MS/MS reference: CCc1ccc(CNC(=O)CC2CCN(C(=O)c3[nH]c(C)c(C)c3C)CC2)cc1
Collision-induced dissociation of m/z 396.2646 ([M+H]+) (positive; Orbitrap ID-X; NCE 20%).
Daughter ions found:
126.091:81 136.076:54 243.185:45 261.196:999
